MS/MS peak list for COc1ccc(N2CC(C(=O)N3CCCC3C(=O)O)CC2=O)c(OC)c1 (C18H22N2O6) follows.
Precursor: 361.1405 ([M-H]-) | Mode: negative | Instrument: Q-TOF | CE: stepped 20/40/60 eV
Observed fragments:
# m/z | intensidade | atribuição
114.056 | 22 | C5H8NO2-
124.041 | 8 | C6H6NO2-
146.025 | 3 | C8H4NO2-
149.012 | 4 | 
152.071 | 15 | C8H10NO2-
161.047 | 3 | 
164.037 | 5 | C8H6NO3-
188.037 | 7 | C10H6NO3-
203.059 | 6 | 
218.082 | 17 | C12H12NO3-
317.150 | 14 | C17H21N2O4-
361.140 | 100 | C18H21N2O6-
